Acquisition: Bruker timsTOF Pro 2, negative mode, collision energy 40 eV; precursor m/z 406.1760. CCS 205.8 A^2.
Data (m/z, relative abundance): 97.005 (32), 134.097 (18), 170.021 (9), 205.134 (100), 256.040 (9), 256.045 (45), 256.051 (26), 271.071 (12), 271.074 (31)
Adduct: [M-H]-
Formula: C21H24F3N3O2
Smiles: Cc1cc(C)c(NC(=O)CN(C)C(=O)NCc2cccc(C(F)(F)F)c2)c(C)c1
